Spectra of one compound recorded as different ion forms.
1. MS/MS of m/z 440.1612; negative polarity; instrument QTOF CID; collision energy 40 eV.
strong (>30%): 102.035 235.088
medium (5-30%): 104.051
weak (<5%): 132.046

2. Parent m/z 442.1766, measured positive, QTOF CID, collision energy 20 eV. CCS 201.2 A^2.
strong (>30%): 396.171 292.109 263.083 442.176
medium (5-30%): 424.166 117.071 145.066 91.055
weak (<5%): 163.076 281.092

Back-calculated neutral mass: 441.1685 from 440.1612 as [M-H]-, 441.1693 from 442.1766 as [M+H]+.
{"formula": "C26H23N3O4", "fragments": "from the [M+H]+ precursor, 424.166 C26H22N3O3+, 396.171 C25H22N3O2+, 292.109 C17H14N3O2+, 263.083 C16H11N2O2+, 117.071 C9H9+", "smiles": "c1ccc(Cn2nc(C(=O)NCC(C(=O)O)c3ccc(C)cc3)c3ccccc3c2=O)cc1"}
